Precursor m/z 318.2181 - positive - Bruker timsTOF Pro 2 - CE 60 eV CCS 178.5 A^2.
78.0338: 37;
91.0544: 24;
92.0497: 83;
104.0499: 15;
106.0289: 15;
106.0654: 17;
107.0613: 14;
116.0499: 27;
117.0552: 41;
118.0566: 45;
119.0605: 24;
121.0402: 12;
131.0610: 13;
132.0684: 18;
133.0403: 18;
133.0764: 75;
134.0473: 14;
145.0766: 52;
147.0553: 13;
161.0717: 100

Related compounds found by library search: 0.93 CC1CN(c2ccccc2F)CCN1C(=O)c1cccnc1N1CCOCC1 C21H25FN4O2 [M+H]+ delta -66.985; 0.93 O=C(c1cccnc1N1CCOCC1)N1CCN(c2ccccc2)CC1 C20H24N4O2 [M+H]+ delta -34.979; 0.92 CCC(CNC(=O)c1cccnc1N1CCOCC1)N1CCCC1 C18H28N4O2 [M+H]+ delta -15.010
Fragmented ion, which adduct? [M+H]+
Chemical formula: C18H27N3O2
Annotate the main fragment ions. 161.0717 C9H9N2O+; 145.0766 C9H9N2+; 133.0764 C8H9N2+; 119.0605 C7H7N2+; 116.0499 C8H6N+; 92.0497 C6H6N+; 91.0544 C7H7+; 78.0338 C5H4N+
Structure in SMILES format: CC1CCC(N(C)C(=O)c2cccnc2N2CCOCC2)CC1
